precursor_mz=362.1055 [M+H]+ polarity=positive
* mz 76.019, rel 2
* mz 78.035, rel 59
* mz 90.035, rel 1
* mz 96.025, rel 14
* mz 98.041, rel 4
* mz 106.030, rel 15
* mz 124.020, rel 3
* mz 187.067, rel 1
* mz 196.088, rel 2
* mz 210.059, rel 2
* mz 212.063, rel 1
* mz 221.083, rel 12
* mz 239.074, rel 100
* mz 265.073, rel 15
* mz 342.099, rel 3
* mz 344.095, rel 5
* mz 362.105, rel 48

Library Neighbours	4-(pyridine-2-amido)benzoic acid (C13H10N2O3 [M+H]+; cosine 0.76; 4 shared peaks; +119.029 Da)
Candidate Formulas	C19H12FN5O2 (+2.0 ppm), C8H21Cl2N9OS (+4.3 ppm), C11H24NO8PS (+6.1 ppm), C10H15F4N5O5 (-7.5 ppm), C17H22Cl2FNO2 (-8.1 ppm); 101 CHNOPSFCl formulas within 10 ppm
Formula	C19H12FN5O2
Fragments	344.095 C19H11FN5O+, 342.099 C19H12N5O2+, 265.073 C14H9N4O2+, 239.074 C13H8FN4+, 98.041 C5H5FN+, 96.025 C5H3FN+
Neutral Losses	H2O (water) to 344.095; FH (hydrogen fluoride) to 342.099
Groups	amide, benzene ring, pyridine, aryl fluoride
Smiles	O=C(Nc1ccccc1-c1noc(-c2ncccc2F)n1)c1ccccn1
Name	N-{2-[5-(3-fluoropyridin-2-yl)-1,2,4-oxadiazol-3-yl]phenyl}pyridine-2-carboxamide
Instrument	Bruker timsTOF Pro 2
Collision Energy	20/40/60 eV combined
Ccs	180.0
